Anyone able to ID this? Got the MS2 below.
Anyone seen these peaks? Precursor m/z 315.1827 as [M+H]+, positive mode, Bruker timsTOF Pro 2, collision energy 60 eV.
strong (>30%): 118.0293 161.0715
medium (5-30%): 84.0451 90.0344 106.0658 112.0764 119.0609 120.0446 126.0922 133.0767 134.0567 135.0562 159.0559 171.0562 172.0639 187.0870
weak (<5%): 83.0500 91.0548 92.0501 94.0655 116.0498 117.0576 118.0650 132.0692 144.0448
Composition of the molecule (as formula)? C17H22N4O2
Structural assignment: O=C1CCC(N2CCN(c3nccc4occc34)CC2)CCN1
